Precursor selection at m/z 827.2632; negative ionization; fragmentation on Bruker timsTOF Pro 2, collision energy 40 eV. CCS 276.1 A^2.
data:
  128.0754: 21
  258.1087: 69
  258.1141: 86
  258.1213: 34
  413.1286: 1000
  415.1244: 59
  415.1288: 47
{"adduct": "[2M-H]-", "formula": "C22H23ClN2O4"}
